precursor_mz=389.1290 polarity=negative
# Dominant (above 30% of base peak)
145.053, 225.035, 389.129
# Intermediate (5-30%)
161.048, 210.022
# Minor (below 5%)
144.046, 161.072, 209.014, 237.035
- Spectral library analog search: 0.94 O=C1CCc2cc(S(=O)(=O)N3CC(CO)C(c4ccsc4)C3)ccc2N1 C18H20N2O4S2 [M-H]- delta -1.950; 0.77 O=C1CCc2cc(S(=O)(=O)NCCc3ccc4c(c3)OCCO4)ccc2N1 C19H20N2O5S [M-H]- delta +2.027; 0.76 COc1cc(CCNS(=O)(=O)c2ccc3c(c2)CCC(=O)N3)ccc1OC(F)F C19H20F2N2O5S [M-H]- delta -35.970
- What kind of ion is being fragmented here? [M-H]-
- Possible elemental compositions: C18H22N4O4S (+0.3 ppm), C15H29ClFO6P (-3.0 ppm), C11H16F2N10O4 (+9.9 ppm); 139 CHNOPSFCl formulas within 10 ppm
- what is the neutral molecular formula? C18H22N4O4S
- Can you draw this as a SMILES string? Cn1cc(C2CN(S(=O)(=O)c3ccc4c(c3)CCC(=O)N4)CC2CO)cn1
- MS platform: Bruker timsTOF Pro 2
- Which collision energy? 20/40/60 eV combined
- Collision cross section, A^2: 185.8
